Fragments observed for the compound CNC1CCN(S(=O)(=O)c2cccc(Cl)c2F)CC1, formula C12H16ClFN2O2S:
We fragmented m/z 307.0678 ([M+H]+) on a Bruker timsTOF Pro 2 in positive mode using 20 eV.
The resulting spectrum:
307.0684 100 C12H17ClFN2O2S+
276.0260 82 C11H12ClFNO2S+
221.9795 25 C7H6ClFNO2S+
192.9527 7 C6H3ClFO2S+
